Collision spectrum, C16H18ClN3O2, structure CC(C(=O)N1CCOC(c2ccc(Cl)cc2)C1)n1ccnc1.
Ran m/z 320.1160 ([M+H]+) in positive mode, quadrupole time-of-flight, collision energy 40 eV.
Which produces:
strong (>30%): 86.0603 [C4H8NO+] 139.0313 [C8H8Cl+] 180.0580 [C10H11ClN+] 224.0841 [C12H15ClNO+]
medium (5-30%): 69.0448 [C3H5N2+] 70.0652 [C4H8N+] 103.0543 [C8H7+] 125.0160 [C7H6Cl+] 130.0652 [C9H8N+] 145.0890 [C10H11N+] 151.0316 [C9H8Cl+] 196.0524 [C10H11ClNO+] 198.0687 [C10H13ClNO+]
Ion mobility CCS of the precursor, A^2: 171.2
